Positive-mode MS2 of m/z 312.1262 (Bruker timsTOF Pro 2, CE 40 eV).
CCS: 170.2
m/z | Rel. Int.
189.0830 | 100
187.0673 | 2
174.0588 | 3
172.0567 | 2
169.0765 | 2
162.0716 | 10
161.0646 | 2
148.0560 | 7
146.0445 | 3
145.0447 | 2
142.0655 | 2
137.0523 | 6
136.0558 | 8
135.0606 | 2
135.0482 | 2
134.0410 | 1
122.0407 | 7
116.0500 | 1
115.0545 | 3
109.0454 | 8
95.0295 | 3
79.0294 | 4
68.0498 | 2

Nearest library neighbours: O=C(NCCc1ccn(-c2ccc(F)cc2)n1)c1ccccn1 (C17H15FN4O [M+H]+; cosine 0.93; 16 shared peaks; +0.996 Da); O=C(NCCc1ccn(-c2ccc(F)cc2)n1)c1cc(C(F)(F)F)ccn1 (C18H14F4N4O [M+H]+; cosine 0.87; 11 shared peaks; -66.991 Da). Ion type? [M+H]+. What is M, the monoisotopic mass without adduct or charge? 311.1182. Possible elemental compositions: C16H14FN5O (+2.2 ppm), C11H14F5N5 (+6.4 ppm), C13H18FN5OS (-8.6 ppm); 36 CHNOPSFCl formulas within 10 ppm. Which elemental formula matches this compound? C16H14FN5O. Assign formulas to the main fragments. 189.0830 C11H10FN2+, 109.0454 C7H6F+, 79.0294 C4H3N2+. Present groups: amide; benzene ring; pyrazole; aryl fluoride. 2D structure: c1cc(-n2ccc(CCNC(=O)c3cnccn3)n2)ccc1F.
